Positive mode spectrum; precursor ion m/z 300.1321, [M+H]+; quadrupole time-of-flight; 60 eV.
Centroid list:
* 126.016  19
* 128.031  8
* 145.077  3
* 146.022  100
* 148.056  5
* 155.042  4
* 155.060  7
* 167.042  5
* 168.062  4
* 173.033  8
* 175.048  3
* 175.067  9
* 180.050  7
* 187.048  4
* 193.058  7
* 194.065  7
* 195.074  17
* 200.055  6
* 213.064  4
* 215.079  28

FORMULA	C14H16F3N3O
SMILES	O=C(NC1CC1)C1CCCN1c1cccc(C(F)(F)F)n1
